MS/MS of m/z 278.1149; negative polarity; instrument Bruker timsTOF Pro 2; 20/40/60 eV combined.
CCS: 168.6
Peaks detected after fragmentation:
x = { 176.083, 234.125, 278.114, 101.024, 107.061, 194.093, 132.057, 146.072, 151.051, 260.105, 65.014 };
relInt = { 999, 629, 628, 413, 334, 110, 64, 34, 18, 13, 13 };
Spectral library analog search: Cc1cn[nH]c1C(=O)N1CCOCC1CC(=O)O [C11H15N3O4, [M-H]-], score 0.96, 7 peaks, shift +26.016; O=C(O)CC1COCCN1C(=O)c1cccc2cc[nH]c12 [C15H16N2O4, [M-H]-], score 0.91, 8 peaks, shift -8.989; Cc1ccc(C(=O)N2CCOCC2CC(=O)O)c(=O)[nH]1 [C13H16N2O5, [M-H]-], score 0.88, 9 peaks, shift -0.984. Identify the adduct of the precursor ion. [M-H]-. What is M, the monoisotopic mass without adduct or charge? 279.1219. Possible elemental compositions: C13H17N3O4 (+1.0 ppm), C10H18FN3O5 (-3.1 ppm), C12H22ClNO4 (-5.6 ppm); 17 CHNOPSFCl formulas within 10 ppm. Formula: C13H17N3O4. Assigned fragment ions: 234.125 C12H16N3O2-; 176.083 C9H10N3O-; 101.024 C4H5O3-. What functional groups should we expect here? carboxylic acid; amide; morpholine; pyrazole. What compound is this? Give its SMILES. C1(CC(=O)O)COCCN1C(=O)c1cc(C2CC2)[nH]n1. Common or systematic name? 2-[4-(5-cyclopropyl-1H-pyrazole-3-carbonyl)morpholin-3-yl]acetic acid.
